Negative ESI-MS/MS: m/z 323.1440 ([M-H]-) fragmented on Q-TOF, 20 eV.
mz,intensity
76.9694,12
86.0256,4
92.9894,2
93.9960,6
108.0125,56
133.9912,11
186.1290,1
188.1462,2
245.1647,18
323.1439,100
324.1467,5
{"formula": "C16H24N2O3S", "smiles": "CNS(=O)(=O)CC(=O)N1CCc2ccc(C(C)(C)C)cc2C1"}
